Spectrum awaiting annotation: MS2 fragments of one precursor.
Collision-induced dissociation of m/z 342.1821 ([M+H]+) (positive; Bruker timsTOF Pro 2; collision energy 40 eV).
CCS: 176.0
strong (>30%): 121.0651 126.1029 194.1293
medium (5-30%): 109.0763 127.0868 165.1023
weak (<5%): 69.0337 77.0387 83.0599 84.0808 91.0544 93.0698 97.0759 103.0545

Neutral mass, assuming [M+H]+: 342.1821 - 1.0073 = 341.1748 Da.
Candidates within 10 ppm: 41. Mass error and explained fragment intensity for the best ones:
C12H23N9OS +0.6 ppm, 100%
C16H24FN3O4 -0.8 ppm, 100%
C19H23N3O3 +2.6 ppm, 100%
Tie-break: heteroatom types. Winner C19H23N3O3 (+2.6 ppm, RDBE 10); runner-up C12H23N9OS needs more element kinds.
MS2 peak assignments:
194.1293 C10H16N3O+, loss of C9H8O2
165.1023 C9H13N2O+, loss of C10H11NO2
126.1029 C6H12N3+, loss of C13H12O3
121.0651 C8H9O+, loss of C11H15N3O2
109.0763 C6H9N2+, loss of C13H15NO3
84.0808 C5H10N+, loss of C14H14N2O3; tetrahydropyridinium (piperidine type)
77.0387 C6H5+, loss of C13H19N3O3; phenyl
69.0337 C4H5O+, loss of C15H19N3O2
Interpreted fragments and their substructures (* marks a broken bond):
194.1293 *N1CCCC(c2noc(C3CC3)n2)C1
121.0651 *Cc1ccc(C)c(O)c1
84.0808 *C1CCCN(*)C1
The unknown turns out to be 1-[3-(5-cyclopropyl-1,2,4-oxadiazol-3-yl)piperidin-1-yl]-2-(3-hydroxy-4-methylphenyl)ethan-1-one; its formula is C19H23N3O3 and its SMILES is Cc1ccc(CC(=O)N2CCCC(c3noc(C4CC4)n3)C2)cc1O.
